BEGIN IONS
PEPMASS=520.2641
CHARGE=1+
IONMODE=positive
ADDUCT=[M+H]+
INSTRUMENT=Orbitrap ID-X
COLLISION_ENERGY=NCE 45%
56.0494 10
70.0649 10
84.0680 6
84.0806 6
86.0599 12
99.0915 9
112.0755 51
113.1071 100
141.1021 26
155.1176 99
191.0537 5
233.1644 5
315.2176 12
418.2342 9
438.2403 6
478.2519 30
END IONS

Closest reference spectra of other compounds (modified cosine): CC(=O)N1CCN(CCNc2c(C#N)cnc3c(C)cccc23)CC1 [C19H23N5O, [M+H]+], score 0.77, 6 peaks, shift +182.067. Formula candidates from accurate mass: C25H32F3N7O2 (-0.3 ppm), C23H43ClN5O2PS (+0.9 ppm), C26H37N3O8 (-2.4 ppm), C22H38F5N3O3S (+2.7 ppm), C19H37ClF3N7O4 (+4.0 ppm); 109 CHNOPSFCl formulas within 5 ppm. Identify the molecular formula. C25H32F3N7O2. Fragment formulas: 155.1176 C8H15N2O+, 113.1071 C6H13N2+, 112.0755 C6H10NO+. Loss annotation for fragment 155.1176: C17H18F3N5O. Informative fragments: 84.0806 = tetrahydropyridinium (piperidine type). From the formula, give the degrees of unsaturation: 12. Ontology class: Organoheterocyclic compounds > Piperidines > Phenylpiperidines. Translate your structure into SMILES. CC(=O)N1CCN(CCOc2ccc(C3CCN(C4=Nn5c(nnc5C(F)(F)F)CC4)CC3)cc2)CC1.
